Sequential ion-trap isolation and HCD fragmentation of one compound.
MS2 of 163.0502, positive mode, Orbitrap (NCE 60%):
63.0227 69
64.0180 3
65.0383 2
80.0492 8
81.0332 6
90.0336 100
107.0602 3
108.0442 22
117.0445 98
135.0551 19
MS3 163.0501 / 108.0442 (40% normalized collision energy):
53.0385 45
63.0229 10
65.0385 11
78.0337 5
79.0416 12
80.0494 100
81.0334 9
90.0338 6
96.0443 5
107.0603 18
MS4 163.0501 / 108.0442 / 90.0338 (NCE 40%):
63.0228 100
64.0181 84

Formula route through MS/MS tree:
C8H7N2O2+, minus C2HNO gives C6H6NO+, minus H2O gives C6H4N+
ADDUCT	[M+H]+
FORMULA	C8H6N2O2
SMILES	c1c(C(=O)O)ncn2cccc12
NAME	Pyrrolo[1,2-c]pyrimidine-3-carboxylic acid
